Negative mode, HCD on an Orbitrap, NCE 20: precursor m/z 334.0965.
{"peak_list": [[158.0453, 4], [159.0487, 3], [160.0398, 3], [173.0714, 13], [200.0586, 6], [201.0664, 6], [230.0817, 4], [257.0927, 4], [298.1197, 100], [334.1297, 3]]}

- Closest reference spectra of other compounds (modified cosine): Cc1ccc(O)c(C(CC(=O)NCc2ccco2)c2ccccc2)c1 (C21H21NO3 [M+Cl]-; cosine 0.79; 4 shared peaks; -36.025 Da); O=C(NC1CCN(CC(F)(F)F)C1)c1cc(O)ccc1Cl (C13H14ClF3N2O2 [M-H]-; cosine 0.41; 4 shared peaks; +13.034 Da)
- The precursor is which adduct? [M+Cl]-
- Determine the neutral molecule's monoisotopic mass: 299.1270
- Candidate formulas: C16H17N3O3 (+0.4 ppm), C9H23ClN5O2P (-2.3 ppm), C13H18FN3O4 (-3.5 ppm), C10H18N7O2P (+3.8 ppm), C11H17F4N3O2 (+4.7 ppm); 15 CHNOPSFCl formulas within 5 ppm
- Which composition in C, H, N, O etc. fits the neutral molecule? C16H17N3O3
- What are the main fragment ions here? 298.1197 C16H16N3O3-, 257.0927 C14H13N2O3-, 201.0664 C11H9N2O2-, 173.0714 C10H9N2O-, 160.0398 C9H6NO2-
- Total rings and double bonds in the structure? 10
- Structural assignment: Cc1noc(-c2ccccc2)c1NC(=O)C1CCNC(=O)C1
